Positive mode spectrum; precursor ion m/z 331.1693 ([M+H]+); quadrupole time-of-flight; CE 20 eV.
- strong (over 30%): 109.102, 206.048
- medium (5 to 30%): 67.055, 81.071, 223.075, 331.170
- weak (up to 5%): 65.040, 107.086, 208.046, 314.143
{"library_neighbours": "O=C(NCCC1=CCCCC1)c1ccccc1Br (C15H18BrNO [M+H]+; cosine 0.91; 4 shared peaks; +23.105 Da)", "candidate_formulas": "C18H23ClN4 (+2.7 ppm), C11H25F2N4O3P (-3.7 ppm), C16H27O5P (+7.3 ppm); 46 CHNOPSFCl formulas within 10 ppm", "formula": "C18H23ClN4", "rdbe": "9", "smiles": "Cc1ccc(CNC(C)C2CC2C2CC2)c(-n2cc(Cl)cn2)n1"}
